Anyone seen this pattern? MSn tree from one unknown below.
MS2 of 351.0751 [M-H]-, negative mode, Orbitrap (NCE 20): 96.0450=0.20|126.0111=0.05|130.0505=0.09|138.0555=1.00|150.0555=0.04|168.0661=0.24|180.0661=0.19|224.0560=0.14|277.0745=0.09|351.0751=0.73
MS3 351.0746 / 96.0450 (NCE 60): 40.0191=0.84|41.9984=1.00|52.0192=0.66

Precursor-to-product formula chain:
C16H16ClN2O5-, minus C11H10ClNO4 gives C5H6NO-
- What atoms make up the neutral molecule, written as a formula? C16H17ClN2O5
- Deduced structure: O=C(NC1(C(=O)O)CCOC1)C1CC(=O)N(c2ccccc2Cl)C1
